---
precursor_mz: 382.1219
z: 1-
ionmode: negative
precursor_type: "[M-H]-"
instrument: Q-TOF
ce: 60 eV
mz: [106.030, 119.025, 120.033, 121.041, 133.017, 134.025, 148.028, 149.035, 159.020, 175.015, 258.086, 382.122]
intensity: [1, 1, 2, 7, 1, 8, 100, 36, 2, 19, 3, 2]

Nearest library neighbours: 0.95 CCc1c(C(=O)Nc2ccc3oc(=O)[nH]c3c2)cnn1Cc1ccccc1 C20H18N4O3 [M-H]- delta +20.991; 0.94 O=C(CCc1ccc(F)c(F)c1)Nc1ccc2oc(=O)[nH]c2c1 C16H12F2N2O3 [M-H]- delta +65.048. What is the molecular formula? C20H18FN3O4. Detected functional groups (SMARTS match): amide; benzene ring; piperidine; aryl fluoride. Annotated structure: c1c(NC(=O)C2CCN(C(=O)c3ccc(F)cc3)CC2)ccc2oc(=O)[nH]c12. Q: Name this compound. 1-(4-fluorobenzoyl)-N-(2-oxo-2,3-dihydro-1,3-benzoxazol-5-yl)piperidine-4-carboxamide.
